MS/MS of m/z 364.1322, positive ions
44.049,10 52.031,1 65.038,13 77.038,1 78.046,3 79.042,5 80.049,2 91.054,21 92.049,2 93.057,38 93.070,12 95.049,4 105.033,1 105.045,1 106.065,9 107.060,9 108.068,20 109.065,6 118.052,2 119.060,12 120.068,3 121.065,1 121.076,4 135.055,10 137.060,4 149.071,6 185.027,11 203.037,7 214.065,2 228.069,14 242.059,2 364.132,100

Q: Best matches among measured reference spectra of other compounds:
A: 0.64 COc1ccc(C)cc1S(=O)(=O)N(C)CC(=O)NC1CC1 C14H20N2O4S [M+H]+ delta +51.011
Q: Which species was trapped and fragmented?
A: [M+H]+
Q: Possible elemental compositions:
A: C15H23FNO6P (+0.6 ppm), C17H21N3O4S (-1.0 ppm), C16H19FN5O2P (-3.1 ppm), C18H22NO5P (+3.8 ppm), C16H24F2NO2PS (+4.4 ppm); 48 CHNOPSFCl formulas within 5 ppm
Q: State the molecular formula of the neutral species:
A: C17H21N3O4S
Q: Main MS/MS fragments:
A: 228.069 C10H14NO3S+; 108.068 C6H8N2+; 93.070 C7H9+; 93.057 C6H7N+; 91.054 C7H7+
Q: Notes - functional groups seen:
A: amide, methoxy, sulfonamide, benzene ring, pyridine
Q: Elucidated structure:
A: COc1ccc(C)cc1S(=O)(=O)N(C)CC(=O)NCc1ccncc1
Q: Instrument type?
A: Orbitrap ID-X, MSn scans merged into one pseudo-MS2
Q: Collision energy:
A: NCE 20/30/40/60 merged
